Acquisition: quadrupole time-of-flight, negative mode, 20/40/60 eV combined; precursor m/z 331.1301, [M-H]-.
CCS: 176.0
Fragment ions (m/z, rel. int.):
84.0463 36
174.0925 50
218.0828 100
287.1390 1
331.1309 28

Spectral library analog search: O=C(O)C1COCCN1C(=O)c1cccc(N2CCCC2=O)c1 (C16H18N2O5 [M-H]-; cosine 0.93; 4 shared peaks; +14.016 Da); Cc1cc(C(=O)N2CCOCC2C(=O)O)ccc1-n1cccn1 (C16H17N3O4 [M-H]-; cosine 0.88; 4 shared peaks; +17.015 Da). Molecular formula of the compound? C17H20N2O5. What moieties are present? carboxylic acid, amide, lactam, benzene ring, morpholine. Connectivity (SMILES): O=C(O)C1COCCN1C(=O)c1cccc(CN2CCCC2=O)c1.
